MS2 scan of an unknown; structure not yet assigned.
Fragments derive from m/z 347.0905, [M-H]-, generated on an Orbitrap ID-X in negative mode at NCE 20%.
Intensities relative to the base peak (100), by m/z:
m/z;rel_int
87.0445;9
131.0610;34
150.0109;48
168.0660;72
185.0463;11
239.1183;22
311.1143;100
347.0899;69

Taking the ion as [M-H]-, the neutral mass is 347.0905 + 1.0073 = 348.0978 Da.
How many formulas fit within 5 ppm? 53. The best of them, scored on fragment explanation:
C10H18ClN8O2P -0.3 ppm, 96%
C11H18Cl2N8O -0.8 ppm, 86%
C14H19ClF2N4S -2.7 ppm, 93%
C16H17ClN4O3 -3.3 ppm, 100%
Record: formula C16H17ClN4O3; mass accuracy -3.3 ppm; RDBE 10; chosen by fragment support.
Sub-formulas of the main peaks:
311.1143 C16H15N4O3-, loss of hydrogen chloride (ClH)
185.0463 C9H5N4O-, loss of C7H11ClO2
168.0660 C8H10NO3-, loss of C8H6ClN3
87.0445 C4H7O2-, loss of C12H9ClN4O
Parts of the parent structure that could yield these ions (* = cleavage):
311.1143 *c1ccccc1-n1nncc1C(=O)NC1CCC(C(=O)O)CC1
185.0463 *NC(=O)c1cnnn1-c1ccccc1*
168.0660 *C(=O)NC1CCC(C(=O)O)CC1
Solution: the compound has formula C16H17ClN4O3 and SMILES O=C(NC1CCC(C(=O)O)CC1)c1cnnn1-c1ccccc1Cl.
